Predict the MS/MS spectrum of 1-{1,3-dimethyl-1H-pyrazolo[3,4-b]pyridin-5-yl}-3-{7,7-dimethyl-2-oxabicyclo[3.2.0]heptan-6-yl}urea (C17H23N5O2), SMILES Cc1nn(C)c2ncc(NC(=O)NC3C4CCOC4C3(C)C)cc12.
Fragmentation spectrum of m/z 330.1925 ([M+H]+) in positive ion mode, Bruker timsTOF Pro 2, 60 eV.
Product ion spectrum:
Low abundance, ≤ 5 %: [163.0984 [C8H11N4+],160.0508 [C8H6N3O+],146.0720 [C8H8N3+],161.0468,172.0516 [C9H6N3O+]]
Less abundant, 5–30 %: [174.0543,121.0406 [C6H5N2O+],173.0477 [C8H5N4O+],91.0302,105.0458,120.0568,133.0284 [C8H5O2+],93.0460 [C5H5N2+]]
Abundant, > 30 %: [189.0779 [C9H9N4O+],119.0249,148.0514]
